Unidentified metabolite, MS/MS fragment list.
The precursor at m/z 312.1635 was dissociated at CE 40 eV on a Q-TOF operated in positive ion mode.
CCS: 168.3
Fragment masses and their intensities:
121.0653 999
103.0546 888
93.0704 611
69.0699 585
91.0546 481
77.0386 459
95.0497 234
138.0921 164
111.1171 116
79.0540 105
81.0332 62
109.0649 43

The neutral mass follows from [M+H]+ as 312.1635 - 1.0073 = 311.1562 Da.
formula_candidates=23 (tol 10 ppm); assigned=C16H25NO3S; error=+2.3 ppm; rdbe=5
So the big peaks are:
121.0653 C8H9O+, loss of C8H17NO2S
103.0546 C8H7+, loss of C8H19NO3S
95.0497 C6H7O+, loss of C10H19NO2S
93.0704 C7H9+, loss of C9H17NO3S
91.0546 C7H7+, loss of C9H19NO3S
77.0386 C6H5+, loss of C10H21NO3S
69.0699 C5H9+, loss of C11H17NO3S
Final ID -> CC1(CS(=O)(=O)N2CCCC2c2ccco2)CCCCC1 | C16H25NO3S
